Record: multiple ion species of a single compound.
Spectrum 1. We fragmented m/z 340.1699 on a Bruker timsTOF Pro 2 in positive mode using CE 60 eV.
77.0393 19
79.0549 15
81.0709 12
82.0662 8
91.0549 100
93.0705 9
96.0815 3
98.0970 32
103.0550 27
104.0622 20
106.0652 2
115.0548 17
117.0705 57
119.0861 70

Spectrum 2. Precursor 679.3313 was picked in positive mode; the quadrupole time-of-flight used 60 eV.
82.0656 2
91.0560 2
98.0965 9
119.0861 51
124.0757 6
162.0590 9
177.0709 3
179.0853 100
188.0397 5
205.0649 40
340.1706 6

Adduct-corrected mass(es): 339.1626 from 340.1699 as [M+H]+; 339.1620 from 679.3313 as [2M+H]+.
formula: C16H25N3O3S
fragments: from the [2M+H]+ precursor, 162.0590 C6H12NO2S+; 124.0757 C7H10NO+; 119.0861 C9H11+; 98.0965 C6H12N+
smiles: CCc1ccccc1CNC(=O)N1CCC(CS(N)(=O)=O)CC1
